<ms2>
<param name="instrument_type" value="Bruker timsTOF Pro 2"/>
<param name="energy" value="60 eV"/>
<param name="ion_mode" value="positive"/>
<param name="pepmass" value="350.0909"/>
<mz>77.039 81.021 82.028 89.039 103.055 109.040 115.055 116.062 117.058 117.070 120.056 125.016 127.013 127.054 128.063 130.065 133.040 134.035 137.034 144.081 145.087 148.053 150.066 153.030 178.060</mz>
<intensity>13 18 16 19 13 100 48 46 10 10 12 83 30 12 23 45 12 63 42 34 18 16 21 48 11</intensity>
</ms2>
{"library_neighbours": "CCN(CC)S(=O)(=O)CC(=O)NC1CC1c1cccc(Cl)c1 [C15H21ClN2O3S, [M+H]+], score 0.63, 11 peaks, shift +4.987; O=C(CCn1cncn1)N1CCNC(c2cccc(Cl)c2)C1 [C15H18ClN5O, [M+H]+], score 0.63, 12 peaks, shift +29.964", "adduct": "[M+H]+", "candidate_formulas": "C11H13F2N5O6 (+0.7 ppm), C16H16ClN3O4 (+2.0 ppm), C9H13ClFN9O3 (+6.4 ppm), C11H13F6N3O3 (-7.1 ppm); 99 CHNOPSFCl formulas within 10 ppm", "formula": "C16H16ClN3O4", "fragments": "153.030 C6H5N2O3+, 137.034 C6H5N2O2+, 134.035 C6H4N3O+, 130.065 C9H8N+, 125.016 C7H6Cl+, 116.062 C9H8+, 115.055 C9H7+, 109.040 C5H5N2O+", "diagnostic_ions": "125.016 = chlorobenzyl", "smiles": "Cn1ncc(C(=O)O)c1C(=O)N1CCOC(c2ccc(Cl)cc2)C1"}
